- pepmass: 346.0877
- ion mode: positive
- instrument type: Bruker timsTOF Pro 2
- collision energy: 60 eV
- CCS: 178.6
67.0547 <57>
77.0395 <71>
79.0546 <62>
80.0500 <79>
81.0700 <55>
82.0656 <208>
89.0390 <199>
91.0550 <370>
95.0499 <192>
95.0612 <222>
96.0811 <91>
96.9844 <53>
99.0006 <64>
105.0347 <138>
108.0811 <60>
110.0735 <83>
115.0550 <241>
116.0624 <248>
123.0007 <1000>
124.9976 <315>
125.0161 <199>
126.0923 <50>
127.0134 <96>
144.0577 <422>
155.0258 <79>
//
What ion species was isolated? [M+H]+. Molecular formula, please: C15H20ClNO4S. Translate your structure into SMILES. O1CCC2(CCN(S(=O)(=O)c3cc(Cl)cc(COC)c3)C2)C1.
